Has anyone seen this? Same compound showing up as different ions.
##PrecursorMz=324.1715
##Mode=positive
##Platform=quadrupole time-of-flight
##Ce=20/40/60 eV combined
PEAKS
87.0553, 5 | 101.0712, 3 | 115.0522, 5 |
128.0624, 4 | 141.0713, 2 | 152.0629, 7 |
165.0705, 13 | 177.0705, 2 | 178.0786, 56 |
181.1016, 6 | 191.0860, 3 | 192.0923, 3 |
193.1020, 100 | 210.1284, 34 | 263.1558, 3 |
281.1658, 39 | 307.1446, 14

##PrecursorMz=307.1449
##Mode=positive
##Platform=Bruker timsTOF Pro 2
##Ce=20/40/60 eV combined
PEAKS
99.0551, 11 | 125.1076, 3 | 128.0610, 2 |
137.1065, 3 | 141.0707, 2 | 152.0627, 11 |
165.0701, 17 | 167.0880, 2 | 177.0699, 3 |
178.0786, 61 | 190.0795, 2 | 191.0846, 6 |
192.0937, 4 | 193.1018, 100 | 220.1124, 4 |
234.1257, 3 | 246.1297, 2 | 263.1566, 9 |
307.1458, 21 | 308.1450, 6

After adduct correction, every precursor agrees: 323.1642 from 324.1715 as [M+H]+, 323.1642 from 307.1449 as [M+H-NH3]+.
Neutral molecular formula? C19H21N3O2. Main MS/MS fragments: from the [M+H-NH3]+ precursor, 193.1018 C15H13+, 178.0786 C14H10+, 165.0701 C13H9+, 152.0627 C12H8+, 99.0551 C4H7N2O+. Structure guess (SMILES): CC(NC(N)=O)C(=O)N1CC=C(c2cccc3ccccc23)CC1.
